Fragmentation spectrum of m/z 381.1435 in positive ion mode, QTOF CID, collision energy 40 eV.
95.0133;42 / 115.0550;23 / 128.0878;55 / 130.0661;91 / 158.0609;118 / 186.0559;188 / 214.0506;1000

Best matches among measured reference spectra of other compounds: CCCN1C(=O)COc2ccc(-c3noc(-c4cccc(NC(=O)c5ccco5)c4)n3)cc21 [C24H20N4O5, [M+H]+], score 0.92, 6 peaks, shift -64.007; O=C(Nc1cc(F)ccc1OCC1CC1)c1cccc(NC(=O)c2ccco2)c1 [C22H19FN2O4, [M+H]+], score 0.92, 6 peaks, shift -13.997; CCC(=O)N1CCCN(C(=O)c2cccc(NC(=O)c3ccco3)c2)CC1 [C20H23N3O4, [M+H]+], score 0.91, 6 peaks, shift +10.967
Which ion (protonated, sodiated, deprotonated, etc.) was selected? [M+H]+
Mass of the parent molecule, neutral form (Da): 380.1348
Assigned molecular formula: C19H19F3N2O3
Putative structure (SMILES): CC1(C)C(C(F)(F)F)CCN1C(=O)c1cccc(NC(=O)c2ccco2)c1
What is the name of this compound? N-{3-[2,2-dimethyl-3-(trifluoromethyl)pyrrolidine-1-carbonyl]phenyl}furan-2-carboxamide
